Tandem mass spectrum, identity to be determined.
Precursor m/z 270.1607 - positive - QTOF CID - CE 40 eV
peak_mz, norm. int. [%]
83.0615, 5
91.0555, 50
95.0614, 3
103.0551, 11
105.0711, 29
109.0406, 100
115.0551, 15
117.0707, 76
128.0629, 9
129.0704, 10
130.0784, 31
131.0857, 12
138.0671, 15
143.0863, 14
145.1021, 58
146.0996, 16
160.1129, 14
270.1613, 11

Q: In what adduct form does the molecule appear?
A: [M+H]+
Q: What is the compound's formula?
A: C16H19N3O
Q: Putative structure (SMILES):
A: CC1C(c2ccccc2)CCN1C(=O)c1ccnn1C
